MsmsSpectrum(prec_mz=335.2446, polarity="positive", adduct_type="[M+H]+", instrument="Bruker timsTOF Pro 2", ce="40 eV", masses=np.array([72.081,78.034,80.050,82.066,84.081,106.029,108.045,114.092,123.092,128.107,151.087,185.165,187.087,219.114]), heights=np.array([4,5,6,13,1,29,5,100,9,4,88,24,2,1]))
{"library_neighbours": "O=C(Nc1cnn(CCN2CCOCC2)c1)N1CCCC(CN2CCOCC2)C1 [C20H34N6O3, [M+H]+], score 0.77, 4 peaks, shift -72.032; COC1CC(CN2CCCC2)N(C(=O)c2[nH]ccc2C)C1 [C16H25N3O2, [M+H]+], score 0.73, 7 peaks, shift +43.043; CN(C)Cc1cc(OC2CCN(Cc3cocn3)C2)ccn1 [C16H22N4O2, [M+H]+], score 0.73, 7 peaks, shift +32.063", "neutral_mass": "334.2369", "formula": "C18H30N4O2", "groups": "amide, methoxy, tertiary amine, pyrrolidine", "smiles": "COC1CC(CN2CCCC2)N(Cc2ccc(C(=O)N(C)C)[nH]2)C1"}
